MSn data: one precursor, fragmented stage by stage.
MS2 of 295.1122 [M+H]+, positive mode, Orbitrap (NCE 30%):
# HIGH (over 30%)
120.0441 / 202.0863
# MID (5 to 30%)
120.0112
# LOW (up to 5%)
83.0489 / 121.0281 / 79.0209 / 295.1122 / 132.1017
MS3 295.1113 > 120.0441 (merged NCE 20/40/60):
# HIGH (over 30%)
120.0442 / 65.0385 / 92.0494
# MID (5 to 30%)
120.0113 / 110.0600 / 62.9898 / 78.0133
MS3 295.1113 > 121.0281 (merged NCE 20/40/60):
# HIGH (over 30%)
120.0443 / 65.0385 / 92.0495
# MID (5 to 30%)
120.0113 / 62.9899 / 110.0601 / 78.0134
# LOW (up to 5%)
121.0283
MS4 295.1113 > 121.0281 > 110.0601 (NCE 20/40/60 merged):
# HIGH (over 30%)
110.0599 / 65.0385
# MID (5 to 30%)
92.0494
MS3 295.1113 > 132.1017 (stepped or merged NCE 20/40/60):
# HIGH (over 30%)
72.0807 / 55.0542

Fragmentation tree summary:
C14H19N2O3S+ -(C7H13NO2S)-> C7H6NO+
formula: C14H18N2O3S
smiles: CC1CC1C(=O)Nc1ccc(C(=O)N=S(C)(C)=O)cc1
